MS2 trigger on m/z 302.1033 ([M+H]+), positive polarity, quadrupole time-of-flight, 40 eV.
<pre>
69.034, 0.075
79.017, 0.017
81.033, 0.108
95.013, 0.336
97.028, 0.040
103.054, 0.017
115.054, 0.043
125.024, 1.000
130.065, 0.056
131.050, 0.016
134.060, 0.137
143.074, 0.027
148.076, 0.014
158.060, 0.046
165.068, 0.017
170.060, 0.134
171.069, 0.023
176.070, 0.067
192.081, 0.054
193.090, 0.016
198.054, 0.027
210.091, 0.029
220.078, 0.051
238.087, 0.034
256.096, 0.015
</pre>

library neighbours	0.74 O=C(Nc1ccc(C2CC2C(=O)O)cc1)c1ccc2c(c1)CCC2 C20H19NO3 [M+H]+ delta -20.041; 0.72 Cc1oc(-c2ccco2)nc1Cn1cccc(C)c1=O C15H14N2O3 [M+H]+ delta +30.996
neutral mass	301.0950
formula	C16H15NO5
precursor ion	C16H16NO5+
fragments	176.070 C10H10NO2+; 170.060 C11H8NO+; 134.060 C8H8NO+; 130.065 C9H8N+; 125.024 C6H5O3+; 95.013 C5H3O2+; 81.033 C5H5O+; 69.034 C4H5O+
smiles	O=C(Nc1ccc(C2CC2C(=O)O)cc1)c1coc(CO)c1
